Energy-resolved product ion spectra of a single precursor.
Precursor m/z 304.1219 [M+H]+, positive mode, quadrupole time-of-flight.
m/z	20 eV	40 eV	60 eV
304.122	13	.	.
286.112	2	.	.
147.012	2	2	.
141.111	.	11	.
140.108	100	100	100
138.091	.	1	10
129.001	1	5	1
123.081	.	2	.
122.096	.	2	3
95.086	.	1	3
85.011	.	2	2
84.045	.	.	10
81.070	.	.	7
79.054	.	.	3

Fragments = 140.108 C8H14NO+; 138.091 C8H12NO+
Formula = C13H21NO5S
Smiles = O=C(O)CCC1CCCCN1C(=O)C1CCS(=O)(=O)C1
